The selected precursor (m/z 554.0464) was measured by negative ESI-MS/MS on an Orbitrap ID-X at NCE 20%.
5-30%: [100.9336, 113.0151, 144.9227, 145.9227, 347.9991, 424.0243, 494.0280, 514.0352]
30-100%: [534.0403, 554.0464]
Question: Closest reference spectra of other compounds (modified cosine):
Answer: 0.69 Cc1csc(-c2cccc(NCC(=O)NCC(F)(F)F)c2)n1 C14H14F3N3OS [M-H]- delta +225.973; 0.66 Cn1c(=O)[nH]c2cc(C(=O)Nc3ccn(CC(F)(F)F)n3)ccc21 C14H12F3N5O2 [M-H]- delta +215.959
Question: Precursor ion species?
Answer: [M-H]-
Question: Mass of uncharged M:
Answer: 555.0551
Question: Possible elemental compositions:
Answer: C24H13N9O4S2 (+0.9 ppm), C20H22Cl2F3N5O2S2 (-1.3 ppm), C22H17Cl2F6N3O3 (-2.6 ppm), C19H22FNO13S2 (+3.6 ppm); 361 CHNOPSFCl formulas within 5 ppm
Question: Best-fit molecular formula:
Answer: C22H17Cl2F6N3O3
Question: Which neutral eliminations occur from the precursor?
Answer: FH (hydrogen fluoride) to 534.0403
Question: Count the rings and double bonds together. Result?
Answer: 12
Question: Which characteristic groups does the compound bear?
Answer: amide, benzene ring, trifluoromethyl, aryl chloride
Question: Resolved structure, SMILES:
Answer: Cc1cc(C2=NOC(c3cc(Cl)cc(Cl)c3)(C(F)(F)F)C2)ccc1C(=O)NCC(=O)NCC(F)(F)F
Question: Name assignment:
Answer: Fluralaner
